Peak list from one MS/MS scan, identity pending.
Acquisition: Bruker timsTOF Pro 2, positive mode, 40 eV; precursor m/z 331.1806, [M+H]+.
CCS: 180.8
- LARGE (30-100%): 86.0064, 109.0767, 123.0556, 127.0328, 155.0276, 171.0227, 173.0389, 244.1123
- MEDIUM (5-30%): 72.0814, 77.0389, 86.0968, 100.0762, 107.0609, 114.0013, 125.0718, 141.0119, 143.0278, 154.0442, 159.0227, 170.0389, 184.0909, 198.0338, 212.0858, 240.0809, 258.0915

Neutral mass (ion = [M+H]+): 331.1806 - 1.0073 = 330.1733 Da.
My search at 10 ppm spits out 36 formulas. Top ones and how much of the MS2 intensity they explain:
C14H26N4O3S +2.3 ppm, 89%
C13H28ClFN2O4 +3.5 ppm, 71%
C12H28FN2O5P +4.0 ppm, 62%
The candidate C14H26N4O3S wins on explained fragment intensity; error +2.3 ppm, RDBE 4.
Explaining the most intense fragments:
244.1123 C10H18N3O2S+, loss of C4H9NO
212.0858 C9H14N3OS+, loss of C5H13NO2
155.0276 C6H7N2OS+, loss of C8H20N2O2
154.0442 C6H8N3S+, loss of C8H19NO3
127.0328 C5H7N2S+, loss of C9H20N2O3
109.0767 C6H9N2+, loss of C8H18N2O3S
100.0762 C5H10NO+, loss of C9H17N3O2S
Putative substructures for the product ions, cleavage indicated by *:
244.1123 *Cn1nc(C)c(S(=O)(=O)N(CC)CC)c1C
109.0767 *Cn1nc(C)c(*)c1C
100.0762 *CC(=O)NCCC
Output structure CCCNC(=O)Cn1nc(C)c(S(=O)(=O)N(CC)CC)c1C, formula C14H26N4O3S.
